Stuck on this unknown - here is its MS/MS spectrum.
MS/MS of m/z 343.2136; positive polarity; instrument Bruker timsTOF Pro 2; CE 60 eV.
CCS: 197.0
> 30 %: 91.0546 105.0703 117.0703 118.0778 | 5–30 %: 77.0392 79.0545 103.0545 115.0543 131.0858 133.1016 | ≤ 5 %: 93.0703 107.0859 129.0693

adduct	[M+H]+
formula	C19H26N4O2
smiles	c1(C(C)C)ccc(CN2CCN(c3cc(=O)n(C)c(=O)[nH]3)CC2)cc1
